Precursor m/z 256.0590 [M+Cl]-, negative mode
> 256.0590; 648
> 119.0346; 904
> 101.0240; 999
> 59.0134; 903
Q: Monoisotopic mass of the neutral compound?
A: 221.0899
Q: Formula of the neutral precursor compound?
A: C8H15NO6
Q: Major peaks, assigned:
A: 119.0346 C4H7O4-; 101.0240 C4H5O3-; 59.0134 C2H3O2-
Q: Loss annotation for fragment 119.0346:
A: C4H8ClNO2
Q: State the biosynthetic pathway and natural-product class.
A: Carbohydrates / Aminosugars and aminoglycosides
Q: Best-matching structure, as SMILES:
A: CC(=O)NC1C(O)OC(CO)C(O)C1O
Q: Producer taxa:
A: Homo sapiens, Escherichia coli, Caenorhabditis elegans
Q: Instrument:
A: Orbitrap ID-X
Q: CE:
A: 20% (normalized)
